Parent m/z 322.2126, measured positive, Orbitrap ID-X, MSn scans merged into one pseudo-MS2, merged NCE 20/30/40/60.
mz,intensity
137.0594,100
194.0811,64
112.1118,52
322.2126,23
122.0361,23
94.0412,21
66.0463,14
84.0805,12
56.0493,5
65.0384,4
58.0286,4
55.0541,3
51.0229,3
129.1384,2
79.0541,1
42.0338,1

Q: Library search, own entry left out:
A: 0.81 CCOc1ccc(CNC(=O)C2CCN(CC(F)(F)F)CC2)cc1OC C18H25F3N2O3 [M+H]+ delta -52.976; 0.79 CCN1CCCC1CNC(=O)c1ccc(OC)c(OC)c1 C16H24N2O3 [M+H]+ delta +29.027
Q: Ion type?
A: [M+H]+
Q: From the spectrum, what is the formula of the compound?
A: C17H27N3O3
Q: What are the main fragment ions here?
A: 194.0811 C10H12NO3+, 137.0594 C8H9O2+, 112.1118 C7H14N+
Q: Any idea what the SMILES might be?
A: CCN1CCCC1CNCc1ccc(OCC(N)=O)c(OC)c1
